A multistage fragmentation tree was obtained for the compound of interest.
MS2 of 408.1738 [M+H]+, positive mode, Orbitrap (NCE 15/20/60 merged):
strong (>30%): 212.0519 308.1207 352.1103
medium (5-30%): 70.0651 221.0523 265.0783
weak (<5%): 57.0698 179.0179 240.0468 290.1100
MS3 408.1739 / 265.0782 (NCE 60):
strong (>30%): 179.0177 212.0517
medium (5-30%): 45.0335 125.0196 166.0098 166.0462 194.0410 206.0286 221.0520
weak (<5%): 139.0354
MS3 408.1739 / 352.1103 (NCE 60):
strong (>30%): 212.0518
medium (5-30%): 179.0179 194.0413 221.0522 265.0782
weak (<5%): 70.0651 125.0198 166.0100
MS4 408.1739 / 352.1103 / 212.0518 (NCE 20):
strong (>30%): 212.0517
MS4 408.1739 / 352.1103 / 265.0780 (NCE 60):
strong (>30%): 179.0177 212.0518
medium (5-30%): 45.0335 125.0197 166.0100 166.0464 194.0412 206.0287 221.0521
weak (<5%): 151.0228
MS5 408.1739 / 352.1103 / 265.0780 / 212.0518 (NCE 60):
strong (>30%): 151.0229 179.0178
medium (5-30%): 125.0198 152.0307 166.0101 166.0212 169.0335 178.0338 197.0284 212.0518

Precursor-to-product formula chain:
C20H24F2N3O4+, minus C7H13NO2 gives C13H11F2N2O2+
C20H24F2N3O4+, minus C4H8 gives C16H16F2N3O4+, minus C3H5NO2 gives C13H11F2N2O2+
Q: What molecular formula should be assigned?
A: C20H23F2N3O4
Q: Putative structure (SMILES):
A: COc1cc(C(=O)N2CCN(C(=O)OC(C)(C)C)CC2)nc2c(F)cc(F)cc12
